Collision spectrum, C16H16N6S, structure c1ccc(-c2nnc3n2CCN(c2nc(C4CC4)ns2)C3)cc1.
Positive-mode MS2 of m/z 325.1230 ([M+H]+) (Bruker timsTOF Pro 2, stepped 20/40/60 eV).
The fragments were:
#1 77.0389 : 6
#2 100.0222 : 3
#3 101.0173 : 9
#4 104.0498 : 73
#5 146.0715 : 3
#6 158.0719 : 25
#7 168.0593 : 17
#8 172.0875 : 5
#9 190.0436 : 5
#10 199.0979 : 8
#11 226.1095 : 10
#12 325.1237 : 100
Collision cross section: 179.9
